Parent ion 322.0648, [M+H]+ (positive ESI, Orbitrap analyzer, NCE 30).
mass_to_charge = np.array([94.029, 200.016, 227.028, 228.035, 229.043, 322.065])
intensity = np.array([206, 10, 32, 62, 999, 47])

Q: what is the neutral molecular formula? C17H11N3O2S. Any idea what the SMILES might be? O=c1c2cc(-c3ccccc3)sc2ncn1N=Cc1ccco1.
